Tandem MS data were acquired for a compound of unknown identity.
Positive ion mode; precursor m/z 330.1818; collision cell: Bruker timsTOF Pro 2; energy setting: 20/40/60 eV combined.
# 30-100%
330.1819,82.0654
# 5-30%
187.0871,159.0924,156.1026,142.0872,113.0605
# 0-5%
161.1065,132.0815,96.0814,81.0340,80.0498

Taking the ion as [M+H]+, the neutral mass is 330.1818 - 1.0073 = 329.1745 Da.
At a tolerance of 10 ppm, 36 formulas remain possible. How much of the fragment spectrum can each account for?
C18H23N3O3 +1.8 ppm, 100%
C12H24N7O2P +4.9 ppm, 94%
C11H20FN9O2 +6.5 ppm, 94%
Taking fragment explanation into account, C18H23N3O3 ranks highest (+1.8 ppm; RDBE 9).
Fragment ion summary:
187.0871 C11H11N2O+, loss of C7H13NO2
159.0924 C10H11N2+, loss of C8H13NO3
156.1026 C8H14NO2+, loss of C10H10N2O
142.0872 C7H12NO2+, loss of C11H12N2O
113.0605 C6H9O2+, loss of C12H15N3O
82.0654 C5H8N+, loss of C13H16N2O3
81.0340 C5H5O+, loss of C13H19N3O2
Portions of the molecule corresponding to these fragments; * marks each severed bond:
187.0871 *C(=O)Cn1cnc2cc(C)c(C)cc21
159.0924 *Cn1cnc2cc(C)c(C)cc21
156.1026 *CC(=O)N1CCC(C(*)=O)CC1
142.0872 *N1CCC(C(=O)OC)CC1
Taken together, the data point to methyl 1-[2-(5,6-dimethyl-1H-1,3-benzodiazol-1-yl)acetyl]piperidine-4-carboxylate (C18H23N3O3; COC(=O)C1CCN(C(=O)Cn2cnc3cc(C)c(C)cc32)CC1).
